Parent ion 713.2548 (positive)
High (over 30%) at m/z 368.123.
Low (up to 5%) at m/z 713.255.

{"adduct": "[2M+Na]+", "formula": "C17H19N3O5", "rdbe": "10", "instrument": "Bruker timsTOF Pro 2", "collision_energy": "20/40/60 eV combined", "ccs": "252.4"}
